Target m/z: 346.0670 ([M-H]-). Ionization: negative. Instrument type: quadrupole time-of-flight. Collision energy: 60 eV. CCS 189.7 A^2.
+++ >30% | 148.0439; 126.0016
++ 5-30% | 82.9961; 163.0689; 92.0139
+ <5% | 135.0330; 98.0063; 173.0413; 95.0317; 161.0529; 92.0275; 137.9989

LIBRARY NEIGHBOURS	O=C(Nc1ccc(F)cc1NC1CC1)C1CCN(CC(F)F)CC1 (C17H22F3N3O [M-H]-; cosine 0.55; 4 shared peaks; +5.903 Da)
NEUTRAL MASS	347.0740
FORMULA	C16H14FN3O3S
PRECURSOR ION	C16H13FN3O3S-
FRAGMENTS	163.0689 C9H8FN2-, 126.0016 C5H4NOS-, 98.0063 C4H4NS-, 82.9961 C4H3S-
RDBE	11
SMILES	Cn1c(CCNC(=O)c2ccc(C(=O)O)s2)nc2c(F)cccc21
